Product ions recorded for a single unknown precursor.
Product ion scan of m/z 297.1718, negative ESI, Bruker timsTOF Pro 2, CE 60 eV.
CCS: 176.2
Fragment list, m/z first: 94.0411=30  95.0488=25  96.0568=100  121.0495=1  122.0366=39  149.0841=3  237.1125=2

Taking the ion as [M-H]-, the neutral mass is 297.1718 + 1.0073 = 298.1791 Da.
Elemental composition C17H22N4O (-1.0 ppm, RDBE 9), picked from 17 formulas within 10 ppm.
Given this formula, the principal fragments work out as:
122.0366 C5H4N3O-, loss of C12H17N
96.0568 C4H6N3-, loss of C13H15NO
95.0488 C6H7O-, loss of C11H14N4
94.0411 C4H4N3-, loss of C13H17NO
Interpreted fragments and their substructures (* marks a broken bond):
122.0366 *C(=O)Cc1nc(C)n[nH]1
96.0568 *Cc1nc(C)n[nH]1
94.0411 *Cc1nc(C)n[nH]1
Identified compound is 1-[2-(2,3-dimethylphenyl)pyrrolidin-1-yl]-2-(3-methyl-1H-1,2,4-triazol-5-yl)ethan-1-one; C17H22N4O; Cc1n[nH]c(CC(=O)N2CCCC2c2cccc(C)c2C)n1
